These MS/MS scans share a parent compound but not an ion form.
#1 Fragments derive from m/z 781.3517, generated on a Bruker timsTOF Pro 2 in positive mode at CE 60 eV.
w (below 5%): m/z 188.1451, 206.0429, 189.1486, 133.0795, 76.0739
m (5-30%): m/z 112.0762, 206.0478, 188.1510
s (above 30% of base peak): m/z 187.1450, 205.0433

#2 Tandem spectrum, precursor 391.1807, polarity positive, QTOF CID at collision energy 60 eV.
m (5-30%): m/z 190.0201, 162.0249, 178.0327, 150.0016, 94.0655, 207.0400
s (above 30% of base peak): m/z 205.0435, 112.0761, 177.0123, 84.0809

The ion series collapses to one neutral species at 390.1722 from 781.3517 as [2M+H]+; 390.1734 from 391.1807 as [M+H]+.
- What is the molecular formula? C19H26N4O3S
- Dominant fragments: from the [M+H]+ precursor, 205.0435 C10H9N2OS+; 190.0201 C9H6N2OS+; 177.0123 C8H5N2OS+; 112.0761 C6H10NO+; 84.0809 C5H10N+
- Give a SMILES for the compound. s1c(NC(=O)N2CCC(C(=O)NCCCO)CC2)nc2ccc(CC)cc12
